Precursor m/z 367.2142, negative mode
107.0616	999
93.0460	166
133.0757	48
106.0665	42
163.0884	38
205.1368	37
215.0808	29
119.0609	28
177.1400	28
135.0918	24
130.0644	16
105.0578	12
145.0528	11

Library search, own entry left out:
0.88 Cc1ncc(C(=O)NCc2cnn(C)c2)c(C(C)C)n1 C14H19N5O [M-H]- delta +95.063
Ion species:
[M-H]-
Which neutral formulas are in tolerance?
C21H28N4O2 (+0.7 ppm), C19H27F3N4 (+7.3 ppm), C17H24N10 (+8.0 ppm), C18H29F5N2 (-9.8 ppm); 39 CHNOPSFCl formulas within 10 ppm
Candidate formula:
C21H28N4O2
What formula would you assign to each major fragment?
133.0757 C8H9N2-; 106.0665 C7H8N-; 93.0460 C5H5N2-
Anyone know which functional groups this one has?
amide; benzene ring; pyrimidine
Inferred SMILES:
Cc1ncc(C(=O)Nc2ccc(C)c(C(=O)N(C)C(C)C)c2)c(C(C)C)n1
Instrument:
Bruker timsTOF Pro 2
Which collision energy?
60 eV
Collision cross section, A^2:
200.4
